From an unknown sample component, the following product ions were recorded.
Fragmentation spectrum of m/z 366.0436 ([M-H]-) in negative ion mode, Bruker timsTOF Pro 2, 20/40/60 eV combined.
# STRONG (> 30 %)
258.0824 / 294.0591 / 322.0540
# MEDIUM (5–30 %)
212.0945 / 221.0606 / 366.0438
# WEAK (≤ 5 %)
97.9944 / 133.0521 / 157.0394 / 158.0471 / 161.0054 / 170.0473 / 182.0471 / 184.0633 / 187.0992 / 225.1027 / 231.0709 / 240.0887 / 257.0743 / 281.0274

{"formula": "C14H14ClN5O3S", "smiles": "O=C(O)c1csc(CNC(=O)c2nc(N3CCCC3)ncc2Cl)n1"}
